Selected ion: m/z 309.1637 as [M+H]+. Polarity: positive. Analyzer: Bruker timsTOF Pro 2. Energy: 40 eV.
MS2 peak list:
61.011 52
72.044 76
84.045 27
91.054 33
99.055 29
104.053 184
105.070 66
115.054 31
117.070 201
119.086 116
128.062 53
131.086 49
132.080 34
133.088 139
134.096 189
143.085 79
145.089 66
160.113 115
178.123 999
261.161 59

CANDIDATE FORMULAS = C16H24N2O2S (+1.9 ppm), C14H26FO4P (+3.7 ppm), C21H21FO (-4.0 ppm), C15H29ClO2S (-4.1 ppm), C8H21ClN10O (-7.8 ppm); 28 CHNOPSFCl formulas within 10 ppm
FORMULA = C16H24N2O2S
FRAGMENTS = 178.123 C11H16NO+, 134.096 C9H12N+, 133.088 C9H11N+, 117.070 C9H9+, 104.053 C4H10NS+
GROUPS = amide; primary amine; thioether; benzene ring; morpholine
SMILES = CSCCC(N)C(=O)N1CCOC(c2ccccc2C)C1
NAME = 2-amino-1-[2-(2-methylphenyl)morpholin-4-yl]-4-(methylsulfanyl)butan-1-one
